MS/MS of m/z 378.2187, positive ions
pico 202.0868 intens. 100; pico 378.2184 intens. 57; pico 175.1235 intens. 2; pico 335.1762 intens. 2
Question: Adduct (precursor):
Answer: [M+H]+
Question: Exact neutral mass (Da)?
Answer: 377.2103
Question: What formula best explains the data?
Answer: C23H27N3O2
Question: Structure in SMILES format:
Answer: Cc1ccccc1N1CCN(C(=O)c2ccc(CN3CCCC3=O)cc2)CC1
Question: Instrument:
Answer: Bruker timsTOF Pro 2
Question: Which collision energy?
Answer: 20 eV
Question: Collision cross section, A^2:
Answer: 204.8
